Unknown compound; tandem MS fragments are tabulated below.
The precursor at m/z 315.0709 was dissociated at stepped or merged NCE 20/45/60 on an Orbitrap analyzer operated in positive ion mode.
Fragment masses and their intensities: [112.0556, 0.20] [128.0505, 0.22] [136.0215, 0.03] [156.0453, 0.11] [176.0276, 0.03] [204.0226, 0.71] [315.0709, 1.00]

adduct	[M+H]+
neutral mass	314.0638
precursor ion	C15H12FN4OS+
fragments	204.0226 C9H6N3OS+; 176.0276 C8H6N3S+; 112.0556 C6H7FN+
formula	C15H11FN4OS
rdbe	12
groups	amide, pyridine, thiazole, aryl fluoride
smiles	Cc1cc(C(=O)Nc2nc(-c3cccnc3)cs2)ncc1F
